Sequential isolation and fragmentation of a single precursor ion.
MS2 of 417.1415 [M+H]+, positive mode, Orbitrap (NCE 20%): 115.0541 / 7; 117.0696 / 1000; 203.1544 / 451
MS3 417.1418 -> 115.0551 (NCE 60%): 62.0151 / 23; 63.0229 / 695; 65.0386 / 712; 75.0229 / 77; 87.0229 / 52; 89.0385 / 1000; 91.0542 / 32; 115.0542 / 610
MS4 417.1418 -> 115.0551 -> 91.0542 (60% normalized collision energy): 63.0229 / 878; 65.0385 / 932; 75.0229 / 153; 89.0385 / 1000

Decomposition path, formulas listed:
C20H25N4O2S2+ -(C11H18N4O2S2)-> C9H7+ -(C2)-> C7H7+
Molecular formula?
C20H24N4O2S2
Candidate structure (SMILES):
NS(=O)(=O)c1ccc(NC(=S)N2CCN(CC=Cc3ccccc3)CC2)cc1
